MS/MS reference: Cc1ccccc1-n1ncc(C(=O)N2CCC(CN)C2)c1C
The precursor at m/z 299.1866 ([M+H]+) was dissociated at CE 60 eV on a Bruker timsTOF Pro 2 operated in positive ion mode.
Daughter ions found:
Peak m/z,Height
199.087,100
91.055,85
130.066,79
155.061,63
144.081,54
103.055,53
156.068,50
143.073,33
184.063,32
132.082,30
198.079,23
170.084,23
77.039,23
197.071,22
145.079,20
158.061,20
